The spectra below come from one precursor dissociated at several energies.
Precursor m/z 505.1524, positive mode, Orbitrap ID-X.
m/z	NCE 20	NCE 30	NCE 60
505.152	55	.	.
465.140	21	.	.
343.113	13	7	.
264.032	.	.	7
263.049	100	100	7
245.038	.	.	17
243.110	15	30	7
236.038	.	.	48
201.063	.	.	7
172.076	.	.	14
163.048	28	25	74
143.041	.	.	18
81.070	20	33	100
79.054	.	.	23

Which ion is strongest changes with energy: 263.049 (C12H11N2O3S+) at the low end, 81.070 (C6H9+) at the high end.
Ion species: [M+H]+. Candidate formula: C24H23F3N4O3S. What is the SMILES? NC(=O)c1cc(-c2ccc(S(=O)(=O)C3CCC(Nc4ccc(C(F)(F)F)cn4)CC3)cc2)ccn1. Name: CCR6 inhibitor 1.
